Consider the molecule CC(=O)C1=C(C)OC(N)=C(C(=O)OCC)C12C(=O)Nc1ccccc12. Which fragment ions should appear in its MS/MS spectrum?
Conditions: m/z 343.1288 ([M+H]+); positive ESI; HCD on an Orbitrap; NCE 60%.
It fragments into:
(154.0652, 0.22) (C11H8N+)
(168.0810, 0.33) (C12H10N+)
(196.0758, 0.64) (C13H10NO+)
(224.0709, 0.75) (C14H10NO2+)
(227.0818, 0.29) (C13H11N2O2+)
(234.0552, 0.19) (C15H8NO2+)
(252.0658, 1.00) (C15H10NO3+)
(270.0764, 0.31) (C15H12NO4+)
